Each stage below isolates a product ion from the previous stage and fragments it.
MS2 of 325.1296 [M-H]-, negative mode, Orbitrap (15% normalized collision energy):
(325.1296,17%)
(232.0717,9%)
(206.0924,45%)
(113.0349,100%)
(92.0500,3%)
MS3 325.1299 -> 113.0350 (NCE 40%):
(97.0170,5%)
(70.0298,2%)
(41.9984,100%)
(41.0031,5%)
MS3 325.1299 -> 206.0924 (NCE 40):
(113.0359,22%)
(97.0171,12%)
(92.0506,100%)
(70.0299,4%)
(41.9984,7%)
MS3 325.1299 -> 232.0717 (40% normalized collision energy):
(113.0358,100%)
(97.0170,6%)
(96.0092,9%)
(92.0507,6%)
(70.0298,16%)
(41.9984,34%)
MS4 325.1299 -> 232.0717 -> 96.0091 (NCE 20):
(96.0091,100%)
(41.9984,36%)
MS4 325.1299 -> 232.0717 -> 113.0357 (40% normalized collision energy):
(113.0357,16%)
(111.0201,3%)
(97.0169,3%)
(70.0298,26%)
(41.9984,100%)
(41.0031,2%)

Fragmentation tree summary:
C17H17N4O3- -(C13H12N2O)-> C4H5N2O2-
C17H17N4O3- -(C7H5NO)-> C10H12N3O2-
C17H17N4O3- -(C6H7N)-> C11H10N3O3- -(C7H8N2O)-> C4H2NO2-
C17H17N4O3- -(C6H7N)-> C11H10N3O3- -(C7H5NO)-> C4H5N2O2-
Formula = C17H18N4O3
Smiles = O=C(CCC(=O)Nc1ccccc1)NNC(=O)Nc1ccccc1
